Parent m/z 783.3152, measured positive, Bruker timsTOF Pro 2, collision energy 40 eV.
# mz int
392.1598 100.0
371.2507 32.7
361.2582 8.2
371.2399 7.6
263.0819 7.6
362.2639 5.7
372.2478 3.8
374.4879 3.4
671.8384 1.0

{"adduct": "[2M+H]+", "formula": "C22H21N3O4", "rdbe": "14", "groups": "carboxylic acid; amide; benzene ring; piperidine", "smiles": "OC(=O)C1CCCCN1C(=O)c1ccc(-c2nnc(-c3ccc(C)cc3)o2)cc1"}
